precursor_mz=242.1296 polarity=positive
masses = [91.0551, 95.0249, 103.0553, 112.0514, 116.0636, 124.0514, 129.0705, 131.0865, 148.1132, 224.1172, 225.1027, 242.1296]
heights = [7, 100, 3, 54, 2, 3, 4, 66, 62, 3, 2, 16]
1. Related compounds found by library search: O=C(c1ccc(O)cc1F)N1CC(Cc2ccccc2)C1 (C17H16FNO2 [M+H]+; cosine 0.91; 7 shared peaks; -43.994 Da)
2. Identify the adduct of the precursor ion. [M+H]+
3. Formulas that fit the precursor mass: C14H15N3O (+3.4 ppm), C12H20NO2P (-3.5 ppm), C9H15F4N3 (+8.8 ppm), C10H21ClFNO2 (-9.0 ppm), C7H12FN9 (+9.8 ppm); 11 CHNOPSFCl formulas within 10 ppm
4. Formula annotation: C14H15N3O
5. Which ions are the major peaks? 148.1132 C10H14N+, 131.0865 C10H11+, 112.0514 C4H6N3O+, 95.0249 C4H3N2O+, 91.0551 C7H7+
6. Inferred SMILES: O=C(NCC1(c2ccccc2)CC1)c1cc[nH]n1
7. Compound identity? N-[(1-phenylcyclopropyl)methyl]-1H-pyrazole-3-carboxamide
8. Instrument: Bruker timsTOF Pro 2
9. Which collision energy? 20 eV
10. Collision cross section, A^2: 154.8
